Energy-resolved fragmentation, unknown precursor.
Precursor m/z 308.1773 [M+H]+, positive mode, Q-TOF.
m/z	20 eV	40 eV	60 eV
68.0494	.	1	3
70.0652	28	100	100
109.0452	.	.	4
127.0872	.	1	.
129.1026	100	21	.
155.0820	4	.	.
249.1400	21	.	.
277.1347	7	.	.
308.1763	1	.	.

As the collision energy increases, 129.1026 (C6H13N2O+) gives way to 70.0652 (C4H8N+) as the dominant ion.
formula	C16H22FN3O2
smiles	CNC(=O)C1CCCN1C(=O)NCCCc1cccc(F)c1
